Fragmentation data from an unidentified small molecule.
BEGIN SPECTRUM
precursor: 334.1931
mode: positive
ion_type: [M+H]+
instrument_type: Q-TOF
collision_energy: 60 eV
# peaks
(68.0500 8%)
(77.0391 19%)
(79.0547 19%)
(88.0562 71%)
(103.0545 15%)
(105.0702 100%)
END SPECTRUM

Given [M+H]+, one obtains M = 334.1931 - 1.0073 = 333.1858 Da.
Candidates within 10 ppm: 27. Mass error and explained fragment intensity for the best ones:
C11H24FN9S -0.4 ppm, 100%
C18H24FN3O2 +1.7 ppm, 100%
C16H23F4N3 +9.0 ppm, 100%
C13H22F3N7 -9.2 ppm, 100%
C14H20FN9 +9.8 ppm, 100%
Fragment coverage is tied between C18H24FN3O2 and C16H23F4N3; the assignment is C18H24FN3O2 (+1.7 ppm, RDBE 8).
Main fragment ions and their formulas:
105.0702 C8H9+, loss of C10H16FN3O2
103.0545 C8H7+, loss of C10H18FN3O2
88.0562 C4H7FN+, loss of C14H18N2O2
79.0547 C6H7+, loss of C12H18FN3O2
77.0391 C6H5+, loss of C12H20FN3O2; phenyl
68.0500 C4H6N+, loss of C14H19FN2O2
Substructures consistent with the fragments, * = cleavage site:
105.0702 *Cc1ccc(C)cc1
103.0545 *Cc1ccc(C)cc1
88.0562 *C1CC(F)CN1*
79.0547 *c1ccc(*)cc1
These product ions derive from C1(N(Cc2ccc(C)cc2)C(=O)CN2CC(F)CC2C(N)=O)CC1, molecular formula C18H24FN3O2.
